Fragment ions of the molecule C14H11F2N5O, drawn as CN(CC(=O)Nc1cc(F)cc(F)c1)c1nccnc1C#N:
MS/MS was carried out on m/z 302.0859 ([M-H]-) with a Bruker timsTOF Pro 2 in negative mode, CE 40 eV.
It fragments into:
104.0255, 0.15 = C5H2N3-
105.0341, 0.05
128.0317, 0.55 = C6H4F2N-
132.0444, 0.31 = C8H6NO-
133.0524, 1.00 = C6H5N4-
147.0309, 0.06
154.0103, 0.07
218.0533, 0.03
Collision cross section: 166.7
